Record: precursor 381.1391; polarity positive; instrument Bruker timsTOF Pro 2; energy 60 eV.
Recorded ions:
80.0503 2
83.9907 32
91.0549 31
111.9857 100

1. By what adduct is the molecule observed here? [M+H]+
2. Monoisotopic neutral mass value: 380.1307
3. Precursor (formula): C20H21N4O2S+
4. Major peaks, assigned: 111.9857 C4H2NOS+, 91.0549 C7H7+, 83.9907 C3H2NS+
5. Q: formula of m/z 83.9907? C3H2NS+
6. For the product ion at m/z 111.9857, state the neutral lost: C16H19N3O
7. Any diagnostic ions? 91.0549 = benzyl/tropylium
8. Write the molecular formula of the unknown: C20H20N4O2S
9. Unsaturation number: 13
10. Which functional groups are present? amide; benzene ring; pyrrolidine
11. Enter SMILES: O=C(c1ccsn1)N1CC2CCCC2(c2nc(Cc3ccccc3)no2)C1
